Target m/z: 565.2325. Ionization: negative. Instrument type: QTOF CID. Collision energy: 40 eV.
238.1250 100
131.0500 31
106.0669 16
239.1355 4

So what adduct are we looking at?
[2M-H]-
What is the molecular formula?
C17H17NO3
Structure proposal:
Cc1ccc(CC(=O)Nc2cccc(CC(=O)O)c2)cc1
